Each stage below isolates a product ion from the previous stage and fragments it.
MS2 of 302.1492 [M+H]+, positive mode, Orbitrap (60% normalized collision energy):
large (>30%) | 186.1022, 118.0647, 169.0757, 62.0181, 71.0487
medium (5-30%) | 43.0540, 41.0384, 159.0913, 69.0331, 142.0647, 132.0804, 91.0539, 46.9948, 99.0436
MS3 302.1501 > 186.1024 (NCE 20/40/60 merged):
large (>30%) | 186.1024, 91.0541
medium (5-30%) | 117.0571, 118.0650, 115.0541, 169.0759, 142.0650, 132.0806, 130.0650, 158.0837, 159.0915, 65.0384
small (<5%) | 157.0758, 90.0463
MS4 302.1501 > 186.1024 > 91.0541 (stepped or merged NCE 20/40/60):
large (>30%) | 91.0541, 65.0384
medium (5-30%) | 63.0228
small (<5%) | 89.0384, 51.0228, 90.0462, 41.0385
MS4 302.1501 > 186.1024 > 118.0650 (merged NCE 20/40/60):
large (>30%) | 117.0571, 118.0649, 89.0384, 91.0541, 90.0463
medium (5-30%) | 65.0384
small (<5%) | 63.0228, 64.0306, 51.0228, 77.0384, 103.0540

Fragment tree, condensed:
C16H20N3O3+ -(C5H8O3)-> C11H12N3+ -(C4H5N3)-> C7H7+
C16H20N3O3+ -(C5H8O3)-> C11H12N3+ -(C3H4N2)-> C8H8N+
Question: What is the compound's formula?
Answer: C16H19N3O3
Question: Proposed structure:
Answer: O=C(NCC(O)c1ccc(-n2cccn2)cc1)C1CCOC1
